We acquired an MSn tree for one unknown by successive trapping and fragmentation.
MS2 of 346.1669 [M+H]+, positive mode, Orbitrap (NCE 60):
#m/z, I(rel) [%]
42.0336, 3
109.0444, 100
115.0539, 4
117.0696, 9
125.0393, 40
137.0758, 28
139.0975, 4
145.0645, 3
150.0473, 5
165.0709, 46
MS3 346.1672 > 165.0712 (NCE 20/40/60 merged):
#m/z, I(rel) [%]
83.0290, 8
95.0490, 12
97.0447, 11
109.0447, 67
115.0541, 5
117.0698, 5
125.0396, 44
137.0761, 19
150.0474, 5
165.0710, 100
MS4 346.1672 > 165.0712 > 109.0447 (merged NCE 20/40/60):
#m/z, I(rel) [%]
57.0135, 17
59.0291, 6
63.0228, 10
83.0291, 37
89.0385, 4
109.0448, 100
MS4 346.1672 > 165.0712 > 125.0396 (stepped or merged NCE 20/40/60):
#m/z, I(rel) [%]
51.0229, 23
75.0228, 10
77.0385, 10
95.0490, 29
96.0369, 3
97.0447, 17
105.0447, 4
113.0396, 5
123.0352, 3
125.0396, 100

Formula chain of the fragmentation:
C17H21FN5O2+ -(C7H11N5O)-> C10H10FO+ -(C3H4O)-> C7H6F+
C17H21FN5O2+ -(C7H11N5O)-> C10H10FO+ -(C3H4)-> C7H6FO+
{"formula": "C17H20FN5O2", "smiles": "Cc1nc2n(n1)CCN(C(=O)NC1CCCOc3cc(F)ccc31)C2"}
